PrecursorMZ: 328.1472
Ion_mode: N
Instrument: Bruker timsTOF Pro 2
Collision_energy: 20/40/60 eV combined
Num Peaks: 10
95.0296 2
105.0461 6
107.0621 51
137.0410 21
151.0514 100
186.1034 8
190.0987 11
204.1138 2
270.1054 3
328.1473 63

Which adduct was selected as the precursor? [M-H]-. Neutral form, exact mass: 329.1540. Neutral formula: C18H20FN3O2. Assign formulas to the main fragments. 190.0987 C10H12N3O-, 151.0514 C7H7N2O2-, 137.0410 C8H6FO-. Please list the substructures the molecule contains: amide, benzene ring, morpholine, pyrazole, aryl fluoride. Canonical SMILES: CC1CN(C(=O)c2n[nH]c3c2CCC3)CC(c2ccc(F)cc2)O1. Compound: 4-{1H,4H,5H,6H-cyclopenta[c]pyrazole-3-carbonyl}-2-(4-fluorophenyl)-6-methylmorpholine.
